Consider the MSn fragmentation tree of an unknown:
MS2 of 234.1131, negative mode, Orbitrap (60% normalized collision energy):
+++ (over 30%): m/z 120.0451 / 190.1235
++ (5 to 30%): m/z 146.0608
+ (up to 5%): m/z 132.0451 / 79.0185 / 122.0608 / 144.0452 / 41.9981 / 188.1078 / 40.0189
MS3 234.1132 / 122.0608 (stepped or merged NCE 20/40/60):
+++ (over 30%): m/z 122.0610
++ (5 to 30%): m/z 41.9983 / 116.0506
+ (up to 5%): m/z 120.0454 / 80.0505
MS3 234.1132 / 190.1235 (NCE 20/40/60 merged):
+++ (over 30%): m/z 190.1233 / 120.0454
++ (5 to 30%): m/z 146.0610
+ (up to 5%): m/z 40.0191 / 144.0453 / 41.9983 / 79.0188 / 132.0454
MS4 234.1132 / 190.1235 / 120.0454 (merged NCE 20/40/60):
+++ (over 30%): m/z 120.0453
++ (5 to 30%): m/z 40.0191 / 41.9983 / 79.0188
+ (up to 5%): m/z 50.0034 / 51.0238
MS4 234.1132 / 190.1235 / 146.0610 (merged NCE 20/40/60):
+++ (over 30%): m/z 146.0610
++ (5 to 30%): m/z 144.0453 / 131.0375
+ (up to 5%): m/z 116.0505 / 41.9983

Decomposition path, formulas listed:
C13H16NO3-, minus C6H8O2 gives C7H8NO-
C13H16NO3-, minus CO2 gives C12H16NO-, minus C5H10 gives C7H6NO-
C13H16NO3-, minus CO2 gives C12H16NO-, minus C3H8 gives C9H8NO-
Adduct: [M-H]-
Formula: C13H17NO3
Smiles: CC(C)C1CCc2[nH]c(=O)c(C(=O)O)cc2C1
